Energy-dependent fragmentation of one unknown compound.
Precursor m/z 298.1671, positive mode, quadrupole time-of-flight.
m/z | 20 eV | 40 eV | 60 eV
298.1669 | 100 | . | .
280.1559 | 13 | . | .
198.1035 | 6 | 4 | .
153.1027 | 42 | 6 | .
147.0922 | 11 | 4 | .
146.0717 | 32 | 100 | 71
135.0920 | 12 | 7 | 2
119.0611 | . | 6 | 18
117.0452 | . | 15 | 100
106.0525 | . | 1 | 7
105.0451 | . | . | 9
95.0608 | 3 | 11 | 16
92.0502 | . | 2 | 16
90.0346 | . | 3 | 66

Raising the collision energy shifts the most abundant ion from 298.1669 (C16H20N5O+) to 117.0452 (C7H5N2+).
PRECURSOR_TYPE: [M+H]+
Fragment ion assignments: 280.1559 C16H18N5+, 153.1027 C8H13N2O+, 147.0922 C9H11N2+, 146.0717 C8H8N3+, 135.0920 C8H11N2+, 119.0611 C7H7N2+, 117.0452 C7H5N2+, 95.0608 C5H7N2+
Best-fit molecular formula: C16H19N5O
Elucidated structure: Cc1ccc(N2CC(CO)C(c3cnn(C)c3)C2)nc1C#N
